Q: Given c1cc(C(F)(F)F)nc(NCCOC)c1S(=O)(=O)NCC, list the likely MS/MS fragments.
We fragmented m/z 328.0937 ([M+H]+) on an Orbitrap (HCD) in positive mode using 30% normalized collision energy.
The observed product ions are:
[296.068, 999][C10H13F3N3O2S+]  [253.025, 628][C8H8F3N2O2S+]  [251.010, 56][C8H6F3N2O2S+]  [235.015, 78][C8H6F3N2OS+]  [205.058, 281][C8H8F3N2O+]
[203.043, 67][C8H6F3N2O+]  [189.063, 250][C8H8F3N2+]  [187.048, 115][C8H6F3N2+]
